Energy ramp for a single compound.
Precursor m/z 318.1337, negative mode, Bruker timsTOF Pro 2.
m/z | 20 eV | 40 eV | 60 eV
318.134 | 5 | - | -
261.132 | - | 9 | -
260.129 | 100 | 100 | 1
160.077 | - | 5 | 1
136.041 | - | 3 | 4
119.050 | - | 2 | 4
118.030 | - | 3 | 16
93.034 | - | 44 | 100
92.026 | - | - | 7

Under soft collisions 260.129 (C15H18NO3-) leads; under hard collisions 93.034 (C6H5O-) leads.
Q: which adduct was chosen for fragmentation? [M-H]-. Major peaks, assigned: 260.129 C15H18NO3-; 118.030 C7H4NO-; 93.034 C6H5O-. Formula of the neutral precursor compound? C17H21NO5. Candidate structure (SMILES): CC1(NC(=O)c2ccc(OCC(=O)O)cc2)CCOC1C1CC1.
